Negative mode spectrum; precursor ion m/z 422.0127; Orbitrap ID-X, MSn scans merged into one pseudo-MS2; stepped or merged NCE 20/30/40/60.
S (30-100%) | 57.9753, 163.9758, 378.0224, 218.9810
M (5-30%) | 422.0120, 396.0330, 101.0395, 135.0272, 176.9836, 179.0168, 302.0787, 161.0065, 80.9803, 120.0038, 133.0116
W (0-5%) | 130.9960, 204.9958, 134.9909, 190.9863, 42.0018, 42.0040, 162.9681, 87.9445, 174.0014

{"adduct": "[M-H]-", "formula": "C19H12F3NO3S2", "groups": "carboxylic acid; lactam; thioether; benzene ring; trifluoromethyl", "smiles": "C1(=Cc2ccc(C(=O)O)cc2)SC(=S)N(Cc2cccc(C(F)(F)F)c2)C1=O", "name": "CY-09"}
